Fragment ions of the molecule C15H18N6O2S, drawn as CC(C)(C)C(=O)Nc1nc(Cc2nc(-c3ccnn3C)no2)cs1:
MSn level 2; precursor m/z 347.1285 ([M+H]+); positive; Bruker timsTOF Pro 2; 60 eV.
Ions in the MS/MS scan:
mass: 123.067, 113.017, 108.056, 124.051, 96.056, 70.996, 86.007, 81.045, 106.041, 190.073, 82.054, 69.045, 79.030, 94.041, 164.070, 141.012, 149.046, 107.048
rel. int.: 100, 80, 44, 24, 19, 16, 13, 11, 9, 6, 5, 5, 4, 4, 4, 3, 2, 2
